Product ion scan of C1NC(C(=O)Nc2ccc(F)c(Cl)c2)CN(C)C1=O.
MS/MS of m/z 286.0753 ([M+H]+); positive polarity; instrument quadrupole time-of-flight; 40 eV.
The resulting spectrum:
dominant, > 30 %: [85.076]
intermediate, 5–30 %: [83.060; 111.048; 113.071; 146.017; 156.001; 158.017; 183.996; 215.037]
minor, ≤ 5 %: [96.068]
Collision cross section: 167.9
